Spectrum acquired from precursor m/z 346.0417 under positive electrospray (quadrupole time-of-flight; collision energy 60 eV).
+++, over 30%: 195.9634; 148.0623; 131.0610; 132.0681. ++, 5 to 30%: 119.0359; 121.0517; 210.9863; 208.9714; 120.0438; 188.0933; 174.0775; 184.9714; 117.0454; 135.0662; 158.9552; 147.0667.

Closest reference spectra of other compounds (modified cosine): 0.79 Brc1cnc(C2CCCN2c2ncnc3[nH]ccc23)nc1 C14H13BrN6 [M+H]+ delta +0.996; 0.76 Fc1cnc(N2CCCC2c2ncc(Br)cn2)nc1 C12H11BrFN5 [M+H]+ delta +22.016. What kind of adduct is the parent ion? [M+H]+. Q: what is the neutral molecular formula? C13H12BrN7. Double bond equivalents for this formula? 11. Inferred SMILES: C1CC(c2ncc(Br)cn2)N(c2ncnc3[nH]ncc23)C1.
